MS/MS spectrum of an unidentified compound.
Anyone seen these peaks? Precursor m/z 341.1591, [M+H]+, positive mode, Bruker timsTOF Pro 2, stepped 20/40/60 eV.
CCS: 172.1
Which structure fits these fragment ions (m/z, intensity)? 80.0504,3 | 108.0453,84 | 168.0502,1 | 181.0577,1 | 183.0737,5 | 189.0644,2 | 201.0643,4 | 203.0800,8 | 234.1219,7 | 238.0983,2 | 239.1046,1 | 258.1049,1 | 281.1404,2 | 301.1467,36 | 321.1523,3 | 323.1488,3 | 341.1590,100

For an [M+H]+ ion, the uncharged species has mass 341.1591 - 1.0073 = 340.1518 Da.
Only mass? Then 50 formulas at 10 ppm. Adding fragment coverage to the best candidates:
C11H17FN10O2 -0.5 ppm, 72%
C12H25ClN4O5 +1.4 ppm, 73%
C16H19F3N4O +2.1 ppm, 75%
C14H16N10O +2.8 ppm, 75%
C13H20N6O5 +6.8 ppm, 72%
Both C16H19F3N4O and C14H16N10O annotate the same product ions, yet the formula is C16H19F3N4O (+2.1 ppm, RDBE 8).
Reading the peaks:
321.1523 C16H19F2N4O+, loss of hydrogen fluoride (FH)
301.1467 C16H18FN4O+, loss of F2H2
234.1219 C10H15F3N3+, loss of C6H5NO
203.0800 C9H10F3N2+, loss of C7H10N2O
201.0643 C9H8F3N2+, loss of C7H12N2O
108.0453 C6H6NO+, loss of C10H14F3N3
Q: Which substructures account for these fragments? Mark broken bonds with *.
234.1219 *N(C)CC1CCc2nc(C(F)(F)F)cn2C1
203.0800 *CC1CCc2nc(C(F)(F)F)cn2C1
201.0643 *CC1CCc2nc(C(F)(F)F)cn2C1
108.0453 *C(=O)c1cc[nH]c1C
Solution: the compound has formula C16H19F3N4O and SMILES n1c(C(F)(F)F)cn2c1CCC(CN(C)C(=O)c1cc[nH]c1C)C2.
This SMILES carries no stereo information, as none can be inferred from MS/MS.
